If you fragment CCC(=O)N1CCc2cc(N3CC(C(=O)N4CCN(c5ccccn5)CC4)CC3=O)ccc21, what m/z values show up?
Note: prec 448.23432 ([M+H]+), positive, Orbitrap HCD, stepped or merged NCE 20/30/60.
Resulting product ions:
120.08039/0.06(C8H10N+)  121.07564/0.07(C7H9N2+)  126.05460/0.05(C6H8NO2+)  147.09139/0.84(C9H11N2+)  148.08666/0.03(C8H10N3+)  160.06293/0.02(C9H8N2O+)  203.11779/1.00(C12H15N2O+)  218.12908/0.03(C12H16N3O+)  246.12370/0.90(C13H16N3O2+)  392.20796/0.16(C22H26N5O2+)  448.23383/0.59(C25H30N5O3+)
